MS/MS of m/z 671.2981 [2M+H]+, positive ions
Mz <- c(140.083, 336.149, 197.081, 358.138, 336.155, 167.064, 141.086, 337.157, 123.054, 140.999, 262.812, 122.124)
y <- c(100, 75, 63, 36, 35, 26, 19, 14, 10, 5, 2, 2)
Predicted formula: C17H19F2N3O2. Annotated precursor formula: C34H39F4N6O4+. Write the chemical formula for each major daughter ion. 123.054 C6H7N2O+. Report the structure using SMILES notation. Cc1cc(CC(=O)NC2(c3ccc(F)cc3F)CCOCC2)n[nH]1. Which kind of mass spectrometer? Bruker timsTOF Pro 2. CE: stepped 20/40/60 eV. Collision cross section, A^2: 243.9.
